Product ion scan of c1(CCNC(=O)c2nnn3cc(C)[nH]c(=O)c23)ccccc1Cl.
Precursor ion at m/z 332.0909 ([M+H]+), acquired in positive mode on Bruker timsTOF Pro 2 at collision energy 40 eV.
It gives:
#1 mz:95.0606 ab:100
#2 mz:103.0545 ab:80 C8H7+
#3 mz:118.0655 ab:29 C8H8N+
#4 mz:119.0732 ab:33 C8H9N+
#5 mz:123.0559 ab:97
#6 mz:139.0314 ab:64 C8H8Cl+
#7 mz:151.0508 ab:72
#8 mz:154.0425 ab:36 C8H9ClN+
